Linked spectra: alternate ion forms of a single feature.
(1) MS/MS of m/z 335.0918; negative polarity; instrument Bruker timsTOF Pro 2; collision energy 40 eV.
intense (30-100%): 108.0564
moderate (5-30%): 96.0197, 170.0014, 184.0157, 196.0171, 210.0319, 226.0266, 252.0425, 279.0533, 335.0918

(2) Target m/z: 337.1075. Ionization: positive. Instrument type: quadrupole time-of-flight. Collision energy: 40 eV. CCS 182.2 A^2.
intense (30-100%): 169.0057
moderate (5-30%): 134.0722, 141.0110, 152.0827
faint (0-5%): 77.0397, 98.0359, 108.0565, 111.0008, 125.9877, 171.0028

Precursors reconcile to 336.0991 from 335.0918 as [M-H]-; 336.1002 from 337.1075 as [M+H]+.
{"formula": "C15H17ClN4O3", "fragments": "from the [M-H]- precursor, 252.0425 C12H11ClNO3-; 210.0319 C10H9ClNO2-; 196.0171 C9H7ClNO2-; 108.0564 C5H6N3-; 96.0197 C3H2N3O-", "smiles": "COc1cc(C(=O)NCC2CCC(c3ncn[nH]3)O2)ccc1Cl"}
